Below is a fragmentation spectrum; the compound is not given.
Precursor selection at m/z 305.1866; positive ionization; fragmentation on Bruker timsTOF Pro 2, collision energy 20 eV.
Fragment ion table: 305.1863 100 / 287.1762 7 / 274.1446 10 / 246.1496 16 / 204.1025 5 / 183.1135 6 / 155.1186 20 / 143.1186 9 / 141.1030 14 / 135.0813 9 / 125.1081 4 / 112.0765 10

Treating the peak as [M+H]+ leaves a neutral of 305.1866 - 1.0073 = 304.1793 Da.
Tolerance 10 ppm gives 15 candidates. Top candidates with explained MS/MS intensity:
C10H24N8OS -0.2 ppm, 100%
C17H24N2O3 +2.1 ppm, 100%
C11H25N6O2P +5.5 ppm, 100%
C10H21FN8O2 +7.1 ppm, 100%
Coverage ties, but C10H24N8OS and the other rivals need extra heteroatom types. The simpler C17H24N2O3 is right (+2.1 ppm; RDBE 7).
Here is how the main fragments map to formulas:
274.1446 C16H20NO3+, loss of methylamine (CH5N)
246.1496 C15H20NO2+, loss of C2H5NO
155.1186 C8H15N2O+, loss of C9H10O2
143.1186 C7H15N2O+, loss of C10H10O2
141.1030 C7H13N2O+, loss of C10H12O2
135.0813 C9H11O+, loss of C8H14N2O2
112.0765 C6H10NO+, loss of C11H15NO2
Cleaved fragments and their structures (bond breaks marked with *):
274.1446 *C(=O)C1CCN(C(=O)COc2cccc(C)c2C)CC1
246.1496 *C1CCN(C(=O)COc2cccc(C)c2C)CC1
143.1186 *N1CCC(C(=O)NC)CC1
141.1030 *N1CCC(C(=O)NC)CC1
Our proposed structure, CNC(=O)C1CCN(C(=O)COc2cccc(C)c2C)CC1, matches the formula C17H24N2O3.
Exact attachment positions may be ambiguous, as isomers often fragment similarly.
